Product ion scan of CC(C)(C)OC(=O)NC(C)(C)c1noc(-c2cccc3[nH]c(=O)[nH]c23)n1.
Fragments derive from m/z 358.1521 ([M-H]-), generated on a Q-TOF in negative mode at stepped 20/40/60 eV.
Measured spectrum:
[129.033:16]
[131.025:3] C7H3N2O-
[132.033:21]
[133.040:5] C7H5N2O-
[157.028:36]
[159.021:9]
[183.032:2] C9H3N4O-
[200.034:100]
[241.074:8] C12H9N4O2-
[258.101:6] C12H12N5O2-
[284.080:5] C13H10N5O3-
[302.089:6] C13H12N5O4-
[358.153:81] C17H20N5O4-
